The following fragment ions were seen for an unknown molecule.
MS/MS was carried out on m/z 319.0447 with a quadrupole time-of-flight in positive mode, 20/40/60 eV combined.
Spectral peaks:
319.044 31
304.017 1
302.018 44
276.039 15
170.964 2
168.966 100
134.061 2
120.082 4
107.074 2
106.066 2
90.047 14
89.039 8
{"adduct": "[M+H]+", "formula": "C15H15BrN2O", "smiles": "Cc1cc(NCc2cccc(Br)c2)ccc1C(N)=O", "name": "4-{[(3-bromophenyl)methyl]amino}-2-methylbenzamide"}
